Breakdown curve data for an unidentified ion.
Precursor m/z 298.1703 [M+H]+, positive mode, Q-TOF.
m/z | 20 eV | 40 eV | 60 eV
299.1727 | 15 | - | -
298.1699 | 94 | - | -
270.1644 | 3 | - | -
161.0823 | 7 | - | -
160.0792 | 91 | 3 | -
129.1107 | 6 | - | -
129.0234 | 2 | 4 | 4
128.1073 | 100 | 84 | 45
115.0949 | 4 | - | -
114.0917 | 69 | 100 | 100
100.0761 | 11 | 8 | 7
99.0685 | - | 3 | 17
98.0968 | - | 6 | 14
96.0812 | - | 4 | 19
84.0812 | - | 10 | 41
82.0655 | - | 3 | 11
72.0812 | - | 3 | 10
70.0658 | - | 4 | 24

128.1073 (C7H14NO+) dominates at low energy and 114.0917 (C6H12NO+) at high energy.
Question: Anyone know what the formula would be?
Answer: C13H23N5OS
Question: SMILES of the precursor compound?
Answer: CC1CN(CCSc2nnnn2C2CCCC2)CCO1
